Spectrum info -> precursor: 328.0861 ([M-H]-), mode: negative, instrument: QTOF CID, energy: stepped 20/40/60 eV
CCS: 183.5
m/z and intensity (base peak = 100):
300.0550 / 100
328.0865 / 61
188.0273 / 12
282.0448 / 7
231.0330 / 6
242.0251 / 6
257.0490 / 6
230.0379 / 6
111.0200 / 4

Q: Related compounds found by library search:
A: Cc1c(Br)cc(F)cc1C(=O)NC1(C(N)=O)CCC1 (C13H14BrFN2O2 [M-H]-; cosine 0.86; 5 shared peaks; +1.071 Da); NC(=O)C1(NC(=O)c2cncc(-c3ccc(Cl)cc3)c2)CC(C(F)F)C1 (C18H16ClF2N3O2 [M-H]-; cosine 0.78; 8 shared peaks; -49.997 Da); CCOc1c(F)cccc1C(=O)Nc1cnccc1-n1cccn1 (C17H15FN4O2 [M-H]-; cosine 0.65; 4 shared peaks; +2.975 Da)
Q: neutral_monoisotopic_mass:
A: 329.0931
Q: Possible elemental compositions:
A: C10H15F4N5OS (+0.1 ppm), C17H16ClN3O2 (+0.8 ppm), C13H14F3N5S (+3.6 ppm), C14H16FNO7 (+7.0 ppm); 60 CHNOPSFCl formulas within 10 ppm
Q: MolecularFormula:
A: C17H16ClN3O2
Q: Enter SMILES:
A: NC(=O)C1(NC(=O)c2cncc(-c3ccc(Cl)cc3)c2)CCC1
